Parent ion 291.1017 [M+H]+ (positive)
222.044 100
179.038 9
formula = C14H15ClN4O
fragments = 222.044 C10H9ClN3O+; 179.038 C9H8ClN2+
smiles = C=C1CN(C(=O)NCc2nc3cccc(Cl)c3n2C)C1
instrument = Bruker timsTOF Pro 2
collision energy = 20 eV
ccs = 166.8
